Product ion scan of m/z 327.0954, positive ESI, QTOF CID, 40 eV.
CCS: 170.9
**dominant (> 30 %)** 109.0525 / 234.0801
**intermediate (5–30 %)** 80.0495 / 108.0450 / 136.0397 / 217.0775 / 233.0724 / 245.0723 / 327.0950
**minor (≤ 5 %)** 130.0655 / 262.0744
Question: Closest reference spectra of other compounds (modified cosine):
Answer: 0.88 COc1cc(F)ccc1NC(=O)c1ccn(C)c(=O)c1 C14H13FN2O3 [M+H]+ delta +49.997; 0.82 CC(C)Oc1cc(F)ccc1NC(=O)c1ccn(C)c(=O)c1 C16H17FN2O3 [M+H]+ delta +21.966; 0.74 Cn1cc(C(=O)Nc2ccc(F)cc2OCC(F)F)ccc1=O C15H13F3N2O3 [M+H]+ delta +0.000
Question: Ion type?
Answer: [M+H]+
Question: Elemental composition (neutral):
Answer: C15H13F3N2O3
Question: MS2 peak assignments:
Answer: 245.0723 C13H10FN2O2+, 234.0801 C12H11FN2O2+, 233.0724 C12H10FN2O2+, 136.0397 C7H6NO2+, 109.0525 C6H7NO+
Question: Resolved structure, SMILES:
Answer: Cn1ccc(C(=O)Nc2ccc(F)cc2OCC(F)F)cc1=O
